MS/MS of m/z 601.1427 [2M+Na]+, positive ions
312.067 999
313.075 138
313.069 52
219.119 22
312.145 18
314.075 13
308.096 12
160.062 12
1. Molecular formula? C15H15NO3S
2. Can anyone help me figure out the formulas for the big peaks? 312.067 C15H15NNaO3S+
3. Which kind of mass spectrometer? Bruker timsTOF Pro 2
4. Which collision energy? 20 eV
5. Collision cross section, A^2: 239.9
